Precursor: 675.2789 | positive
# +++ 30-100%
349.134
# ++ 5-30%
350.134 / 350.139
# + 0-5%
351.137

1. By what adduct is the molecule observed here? [2M+Na]+
2. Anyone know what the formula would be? C16H20F2N2O3
3. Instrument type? Bruker timsTOF Pro 2
4. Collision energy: 40 eV
5. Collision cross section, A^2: 236.4
